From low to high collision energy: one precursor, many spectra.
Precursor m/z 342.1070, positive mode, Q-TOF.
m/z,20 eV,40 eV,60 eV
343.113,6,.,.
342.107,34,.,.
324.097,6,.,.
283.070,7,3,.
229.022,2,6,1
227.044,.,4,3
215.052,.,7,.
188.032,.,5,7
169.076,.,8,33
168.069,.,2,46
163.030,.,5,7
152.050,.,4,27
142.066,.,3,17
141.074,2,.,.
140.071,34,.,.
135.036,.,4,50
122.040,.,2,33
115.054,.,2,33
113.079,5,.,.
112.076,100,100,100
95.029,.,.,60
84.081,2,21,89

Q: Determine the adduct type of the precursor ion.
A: [M+H]+
Q: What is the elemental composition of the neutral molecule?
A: C15H14F3N3O3
Q: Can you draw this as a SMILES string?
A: CNC(=O)C1(c2nc(-c3ccccc3OC(F)(F)F)no2)CCC1
Q: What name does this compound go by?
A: N-methyl-1-{3-[2-(trifluoromethoxy)phenyl]-1,2,4-oxadiazol-5-yl}cyclobutane-1-carboxamide
